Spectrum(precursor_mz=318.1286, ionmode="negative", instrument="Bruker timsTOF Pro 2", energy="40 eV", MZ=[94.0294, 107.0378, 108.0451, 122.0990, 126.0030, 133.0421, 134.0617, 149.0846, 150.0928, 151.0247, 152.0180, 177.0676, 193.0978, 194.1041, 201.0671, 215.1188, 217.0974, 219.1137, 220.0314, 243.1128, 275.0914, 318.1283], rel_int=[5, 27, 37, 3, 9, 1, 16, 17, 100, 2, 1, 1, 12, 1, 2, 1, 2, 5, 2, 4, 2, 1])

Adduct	[M-H]-
Formula	C16H21N3O2S
Smiles	Cc1ncc(C(C)NC(=O)c2cc(O)nc(CC(C)C)c2)s1
